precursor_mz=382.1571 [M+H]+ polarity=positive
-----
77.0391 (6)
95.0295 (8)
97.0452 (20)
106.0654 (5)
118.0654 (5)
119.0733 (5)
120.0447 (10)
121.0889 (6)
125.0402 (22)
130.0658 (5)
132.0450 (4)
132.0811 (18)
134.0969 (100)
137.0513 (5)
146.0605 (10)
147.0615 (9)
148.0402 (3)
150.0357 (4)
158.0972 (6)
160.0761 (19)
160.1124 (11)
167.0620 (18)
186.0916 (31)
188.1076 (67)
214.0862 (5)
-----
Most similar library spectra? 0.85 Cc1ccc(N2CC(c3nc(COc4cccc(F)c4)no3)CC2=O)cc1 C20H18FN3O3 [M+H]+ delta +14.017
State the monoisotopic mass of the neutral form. 381.1489
What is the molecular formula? C21H20FN3O3
Determine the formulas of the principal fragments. 186.0916 C12H12NO+, 134.0969 C9H12N+, 125.0402 C7H6FO+
Anything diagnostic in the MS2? 77.0391 = phenyl
Unsaturation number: 13
Predicted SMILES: C(C)c1ccc(N2CC(c3nc(COc4ccccc4F)no3)CC2=O)cc1
Which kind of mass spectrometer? Bruker timsTOF Pro 2
Which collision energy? 40 eV
CCS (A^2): 189.3
